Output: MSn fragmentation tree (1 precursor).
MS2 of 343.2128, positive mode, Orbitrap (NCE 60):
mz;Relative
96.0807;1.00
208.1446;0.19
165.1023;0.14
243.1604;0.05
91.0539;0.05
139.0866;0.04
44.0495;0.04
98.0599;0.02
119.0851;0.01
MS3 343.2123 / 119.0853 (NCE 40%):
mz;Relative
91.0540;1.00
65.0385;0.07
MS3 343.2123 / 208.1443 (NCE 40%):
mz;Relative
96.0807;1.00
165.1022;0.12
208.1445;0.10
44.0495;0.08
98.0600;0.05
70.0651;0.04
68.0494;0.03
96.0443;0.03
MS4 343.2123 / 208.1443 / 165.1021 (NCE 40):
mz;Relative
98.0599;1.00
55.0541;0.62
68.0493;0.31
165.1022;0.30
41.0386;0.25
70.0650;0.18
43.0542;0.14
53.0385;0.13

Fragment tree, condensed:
C19H27N4O2+, minus C8H9NO gives C11H18N3O+, minus C2H5N gives C9H13N2O+
What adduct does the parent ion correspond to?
[M+H]+
Give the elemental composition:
C19H26N4O2
Structure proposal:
CC(C)c1nnc(C2CCN(CC(=O)NCc3ccccc3)CC2)o1
